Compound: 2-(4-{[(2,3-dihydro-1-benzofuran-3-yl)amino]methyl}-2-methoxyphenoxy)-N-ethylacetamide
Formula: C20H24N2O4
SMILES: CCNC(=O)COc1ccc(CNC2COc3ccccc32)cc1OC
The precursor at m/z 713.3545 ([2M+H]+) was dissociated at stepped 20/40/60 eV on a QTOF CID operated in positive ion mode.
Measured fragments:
minor (0-5%) | 119.0505,240.1384,357.1807
intermediate (5-30%) | 86.0598,239.1399
dominant (30-100%) | 222.1140
CCS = 261.6
